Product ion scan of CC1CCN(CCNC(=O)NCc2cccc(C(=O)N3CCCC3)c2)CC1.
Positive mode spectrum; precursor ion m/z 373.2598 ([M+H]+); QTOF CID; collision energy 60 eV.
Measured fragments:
m/z 65.0383; 2 "C5H5+" / 84.0808; 9 "C5H10N+" / 89.0385; 2 "C7H5+" / 91.0545; 50 "C7H7+" / 99.0556; 9 "C4H7N2O+" / 100.1125; 4 "C6H14N+" / 119.0496; 100 "C8H7O+" / 126.1282; 40 "C8H16N+" / 132.0446; 4 "C8H6NO+" / 160.0395; 13 "C9H6NO2+" / 169.1338; 9 "C9H17N2O+" / 175.0871; 13 "C10H11N2O+" / 203.0818; 7 "C11H11N2O2+" / 231.1131; 3 "C13H15N2O2+".
